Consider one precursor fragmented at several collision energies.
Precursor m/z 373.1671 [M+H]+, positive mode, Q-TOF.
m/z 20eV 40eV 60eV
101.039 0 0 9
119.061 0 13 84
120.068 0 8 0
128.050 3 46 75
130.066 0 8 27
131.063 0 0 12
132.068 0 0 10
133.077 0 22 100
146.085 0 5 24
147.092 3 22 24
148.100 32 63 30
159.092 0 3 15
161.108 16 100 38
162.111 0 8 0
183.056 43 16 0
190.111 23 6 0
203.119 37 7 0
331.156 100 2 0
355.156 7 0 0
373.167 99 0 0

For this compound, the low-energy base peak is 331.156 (C20H19N4O+) and the high-energy base peak is 133.077 (C8H9N2+).
Elemental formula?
C22H20N4O2
What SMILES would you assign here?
CC(=O)N1CCCN(Cc2ncc(-c3ccc(C#N)cc3)o2)c2ccccc21
